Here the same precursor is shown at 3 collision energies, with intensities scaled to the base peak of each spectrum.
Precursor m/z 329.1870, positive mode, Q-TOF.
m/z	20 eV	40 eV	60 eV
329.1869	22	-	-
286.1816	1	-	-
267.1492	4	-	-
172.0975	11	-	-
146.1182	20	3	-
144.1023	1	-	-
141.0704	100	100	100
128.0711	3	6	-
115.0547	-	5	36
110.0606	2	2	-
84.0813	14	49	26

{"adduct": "[M+H]+", "fragments": "172.0975 C8H14NO3+, 146.1182 C7H16NO2+, 141.0704 C11H9+, 84.0813 C5H10N+", "formula": "C19H24N2O3", "smiles": "O=C(NCc1cccc2ccccc12)N1CCCC(OCCO)C1", "name": "3-(2-hydroxyethoxy)-N-[(naphthalen-1-yl)methyl]piperidine-1-carboxamide"}
